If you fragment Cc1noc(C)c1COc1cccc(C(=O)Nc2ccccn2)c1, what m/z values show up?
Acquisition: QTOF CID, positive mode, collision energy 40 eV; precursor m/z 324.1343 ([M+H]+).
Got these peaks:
mz,intensity
121.029,100
197.072,41
93.034,16
214.075,11
78.034,11
110.061,11
185.072,11
186.079,10
215.082,7
196.064,7
94.053,5
188.071,2
96.045,2
CCS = 168.9
